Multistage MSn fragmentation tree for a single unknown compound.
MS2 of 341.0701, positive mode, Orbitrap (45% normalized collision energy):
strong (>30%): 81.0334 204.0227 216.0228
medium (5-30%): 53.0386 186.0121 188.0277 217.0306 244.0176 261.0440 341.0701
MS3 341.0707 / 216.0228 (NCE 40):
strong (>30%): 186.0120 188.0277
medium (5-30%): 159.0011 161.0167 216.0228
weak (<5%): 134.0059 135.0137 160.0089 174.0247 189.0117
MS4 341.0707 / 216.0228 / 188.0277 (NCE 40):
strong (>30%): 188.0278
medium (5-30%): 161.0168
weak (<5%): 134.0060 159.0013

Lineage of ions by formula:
C16H13N4O3S+, minus C6H7NO2 gives C10H6N3OS+, minus CO gives C9H6N3S+
1. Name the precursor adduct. [M+H]+
2. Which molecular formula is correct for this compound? C16H12N4O3S
3. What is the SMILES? O=C(Cn1cnc2c(sc3ncccc32)c1=O)NCc1ccco1
4. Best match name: N-(2-furylmethyl)-2-(4-oxopyrido[3',2':4,5]thieno[3,2-d]pyrimidin-3(4H)-yl)acetamide
